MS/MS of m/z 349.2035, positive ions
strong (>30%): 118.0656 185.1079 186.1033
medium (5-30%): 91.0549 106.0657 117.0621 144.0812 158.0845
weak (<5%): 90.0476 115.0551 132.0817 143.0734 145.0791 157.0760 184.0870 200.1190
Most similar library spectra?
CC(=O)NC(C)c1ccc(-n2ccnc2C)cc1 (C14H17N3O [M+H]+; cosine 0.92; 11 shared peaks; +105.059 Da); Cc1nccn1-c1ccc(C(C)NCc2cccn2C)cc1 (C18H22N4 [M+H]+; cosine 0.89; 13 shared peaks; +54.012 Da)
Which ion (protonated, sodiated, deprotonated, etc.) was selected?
[M+H]+
Exact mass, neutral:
348.1950
Possible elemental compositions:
C18H25FN4O2 (+0.2 ppm), C13H26ClFN8 (+2.7 ppm), C21H24N4O (+3.5 ppm), C14H21FN10 (+7.9 ppm); 32 CHNOPSFCl formulas within 10 ppm
Assigned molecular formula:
C21H24N4O
Top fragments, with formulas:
186.1033 C11H12N3+, 185.1079 C12H13N2+, 158.0845 C10H10N2+, 118.0656 C8H8N+, 91.0549 C7H7+
Structural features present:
amide; secondary amine; benzene ring; imidazole
Compound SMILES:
O=C(C)Nc1ccc(CNC(C)c2ccc(-n3ccnc3C)cc2)cc1
Instrument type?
Bruker timsTOF Pro 2
Which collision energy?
60 eV
CCS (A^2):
181.0
